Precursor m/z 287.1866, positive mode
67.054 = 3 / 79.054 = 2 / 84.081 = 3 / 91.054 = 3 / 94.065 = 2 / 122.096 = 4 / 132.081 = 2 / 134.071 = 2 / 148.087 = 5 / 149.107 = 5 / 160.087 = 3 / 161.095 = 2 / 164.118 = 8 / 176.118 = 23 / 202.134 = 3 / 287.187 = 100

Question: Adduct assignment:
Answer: [M+H]+
Question: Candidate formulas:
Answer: C16H22N4O (-0.1 ppm), C8H24ClFN8 (-1.1 ppm), C16H30S2 (+1.5 ppm), C13H23FN4O2 (-4.1 ppm), C11H22F4N4 (+4.4 ppm); 6 CHNOPSFCl formulas within 5 ppm
Question: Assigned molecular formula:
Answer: C16H22N4O
Question: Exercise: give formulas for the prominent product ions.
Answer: 176.118 C10H14N3+; 164.118 C9H14N3+; 160.087 C9H10N3+; 149.107 C9H13N2+; 148.087 C8H10N3+; 84.081 C5H10N+
Question: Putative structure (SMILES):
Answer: O=C1CC2(CCN(c3ncnc4c3CCCCC4)C2)CN1
Question: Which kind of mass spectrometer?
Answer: Orbitrap ID-X
Question: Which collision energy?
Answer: merged NCE 20/60/75
